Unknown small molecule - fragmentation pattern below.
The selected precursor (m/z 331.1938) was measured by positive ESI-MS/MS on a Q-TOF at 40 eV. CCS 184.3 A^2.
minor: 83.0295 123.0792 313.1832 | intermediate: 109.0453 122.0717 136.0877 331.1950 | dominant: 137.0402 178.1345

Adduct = [M+H]+
Neutral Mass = 330.1856
Formula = C18H23FN4O
Smiles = Cc1ccc(C(=O)NCCCc2nnc3n2CCCCC3)cc1F
Name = 3-fluoro-4-methyl-N-(3-{5H,6H,7H,8H,9H-[1,2,4]triazolo[4,3-a]azepin-3-yl}propyl)benzamide
